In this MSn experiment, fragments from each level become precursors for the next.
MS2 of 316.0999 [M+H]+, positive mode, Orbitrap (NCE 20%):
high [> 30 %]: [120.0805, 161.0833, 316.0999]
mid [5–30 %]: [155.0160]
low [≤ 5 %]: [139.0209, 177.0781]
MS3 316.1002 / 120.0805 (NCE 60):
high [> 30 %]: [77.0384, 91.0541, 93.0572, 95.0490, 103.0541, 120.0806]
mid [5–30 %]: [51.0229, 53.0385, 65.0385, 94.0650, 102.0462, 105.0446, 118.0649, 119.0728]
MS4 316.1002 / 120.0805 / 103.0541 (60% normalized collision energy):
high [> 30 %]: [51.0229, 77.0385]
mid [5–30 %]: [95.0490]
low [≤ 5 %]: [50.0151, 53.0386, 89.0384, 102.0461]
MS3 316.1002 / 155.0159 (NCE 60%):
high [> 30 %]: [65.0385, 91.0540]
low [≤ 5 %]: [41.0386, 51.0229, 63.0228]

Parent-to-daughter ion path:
C17H18NO3S+, minus C9H8O3S gives C8H10N+, minus H3N gives C8H7+
C17H18NO3S+, minus C10H11NO gives C7H7O2S+
Q: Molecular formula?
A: C17H17NO3S
Q: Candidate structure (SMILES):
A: Cc1ccc(S(=O)(=O)CC(=O)N2CCc3ccccc32)cc1
